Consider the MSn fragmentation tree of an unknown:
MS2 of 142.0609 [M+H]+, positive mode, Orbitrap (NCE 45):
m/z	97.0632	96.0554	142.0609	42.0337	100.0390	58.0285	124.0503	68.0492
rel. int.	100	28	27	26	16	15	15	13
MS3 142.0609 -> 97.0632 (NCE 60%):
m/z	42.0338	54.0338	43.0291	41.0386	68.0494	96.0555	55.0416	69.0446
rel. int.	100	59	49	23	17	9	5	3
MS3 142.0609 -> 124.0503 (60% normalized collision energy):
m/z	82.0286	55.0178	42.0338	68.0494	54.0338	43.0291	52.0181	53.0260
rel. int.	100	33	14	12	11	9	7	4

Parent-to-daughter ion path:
C5H8N3O2+ -(CHO2)-> C4H7N3+
C5H8N3O2+ -(H2O)-> C5H6N3O+
- What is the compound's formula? C5H7N3O2
- Annotated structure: Cn1nncc1CC(=O)O
